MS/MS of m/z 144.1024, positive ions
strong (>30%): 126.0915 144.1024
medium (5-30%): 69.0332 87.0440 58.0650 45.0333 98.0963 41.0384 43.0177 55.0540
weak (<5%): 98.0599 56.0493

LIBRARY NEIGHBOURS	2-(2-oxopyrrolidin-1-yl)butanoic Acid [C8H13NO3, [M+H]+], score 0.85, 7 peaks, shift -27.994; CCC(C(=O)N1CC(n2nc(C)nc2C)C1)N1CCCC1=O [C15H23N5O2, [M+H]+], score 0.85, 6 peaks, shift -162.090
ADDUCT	[M+H]+
NEUTRAL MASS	143.0946
FORMULA	C7H13NO2
NEUTRAL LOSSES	H2O (water) to 126.0915
SMILES	C(=O)(O)C1CCNC1CC
INSTRUMENT	Orbitrap ID-X
COLLISION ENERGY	NCE 20/30/60 merged
